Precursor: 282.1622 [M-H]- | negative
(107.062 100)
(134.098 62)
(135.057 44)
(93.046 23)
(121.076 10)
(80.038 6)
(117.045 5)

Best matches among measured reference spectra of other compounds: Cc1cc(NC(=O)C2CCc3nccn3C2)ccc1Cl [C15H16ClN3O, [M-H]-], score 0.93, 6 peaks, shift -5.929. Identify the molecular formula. C17H21N3O. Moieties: amide; benzene ring; imidazole. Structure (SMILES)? CCc1cc(NC(=O)C2CCc3cncn3C2)ccc1C. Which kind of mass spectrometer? Bruker timsTOF Pro 2. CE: 40 eV. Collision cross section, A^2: 188.2.
